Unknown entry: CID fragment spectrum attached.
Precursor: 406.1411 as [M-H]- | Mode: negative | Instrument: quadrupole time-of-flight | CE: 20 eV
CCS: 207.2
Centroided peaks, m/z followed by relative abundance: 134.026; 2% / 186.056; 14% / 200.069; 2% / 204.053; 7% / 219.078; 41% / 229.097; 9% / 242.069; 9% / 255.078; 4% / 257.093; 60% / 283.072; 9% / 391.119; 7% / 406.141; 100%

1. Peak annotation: 257.093 C14H13N2O3-, 219.078 C11H11N2O3-, 186.056 C11H8NO2-
2. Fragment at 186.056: C11H8NO2-
3. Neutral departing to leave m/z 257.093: C8H7NO2
4. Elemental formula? C22H21N3O5
5. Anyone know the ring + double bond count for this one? 14
6. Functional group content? amide, imide, methoxy, benzene ring
7. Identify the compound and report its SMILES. c12cc(C(=O)N(C)CC(=O)Nc3ccc(OC)cc3)ccc1C(=O)N(CC=C)C2=O
